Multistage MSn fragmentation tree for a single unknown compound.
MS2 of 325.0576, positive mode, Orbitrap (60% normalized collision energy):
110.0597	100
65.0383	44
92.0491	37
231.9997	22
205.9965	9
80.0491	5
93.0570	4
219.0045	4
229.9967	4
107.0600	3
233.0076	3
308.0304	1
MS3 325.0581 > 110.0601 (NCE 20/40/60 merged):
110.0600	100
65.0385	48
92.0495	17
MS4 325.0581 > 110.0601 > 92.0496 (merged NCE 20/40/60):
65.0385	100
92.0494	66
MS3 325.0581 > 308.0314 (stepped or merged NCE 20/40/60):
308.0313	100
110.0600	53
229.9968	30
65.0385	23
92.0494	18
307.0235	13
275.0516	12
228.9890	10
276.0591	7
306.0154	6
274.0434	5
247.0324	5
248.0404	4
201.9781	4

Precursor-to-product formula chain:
C16H13N4S2+ -(H3N)-> C16H10N3S2+
Q: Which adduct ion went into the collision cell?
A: [M+H]+
Q: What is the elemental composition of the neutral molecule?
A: C16H12N4S2
Q: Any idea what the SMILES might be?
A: c1ccc(CNc2ncnc3scc(-c4cccs4)c23)nc1
